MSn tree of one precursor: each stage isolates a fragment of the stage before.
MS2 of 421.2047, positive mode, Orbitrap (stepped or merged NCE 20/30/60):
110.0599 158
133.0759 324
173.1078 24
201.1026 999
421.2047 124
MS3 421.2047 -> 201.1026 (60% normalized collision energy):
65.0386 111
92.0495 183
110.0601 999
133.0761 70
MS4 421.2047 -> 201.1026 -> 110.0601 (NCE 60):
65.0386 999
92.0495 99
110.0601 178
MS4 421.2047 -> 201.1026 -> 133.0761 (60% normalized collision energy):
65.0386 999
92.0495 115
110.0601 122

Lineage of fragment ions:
C24H26FN4O2+ -(C12H13FN2O)-> C12H13N2O+ -(C4H4O)-> C8H9N2+
1. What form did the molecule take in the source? [M+H]+
2. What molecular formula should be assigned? C24H25FN4O2
3. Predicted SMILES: Cc1nc2c(C)cccn2c(=O)c1CCN1CCC(c2noc3cc(F)ccc23)CC1
4. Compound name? Ocaperidone
